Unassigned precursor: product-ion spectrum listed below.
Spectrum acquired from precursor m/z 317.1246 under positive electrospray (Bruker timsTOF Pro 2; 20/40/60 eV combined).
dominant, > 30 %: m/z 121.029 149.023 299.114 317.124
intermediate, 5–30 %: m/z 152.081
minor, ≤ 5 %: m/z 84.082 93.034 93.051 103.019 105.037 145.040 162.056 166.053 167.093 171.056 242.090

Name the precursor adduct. [M+H]+. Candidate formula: C15H16N4O4. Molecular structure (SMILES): O=C(O)c1ccc(C(=O)N2CCCCC2c2nc(=O)[nH][nH]2)cc1.
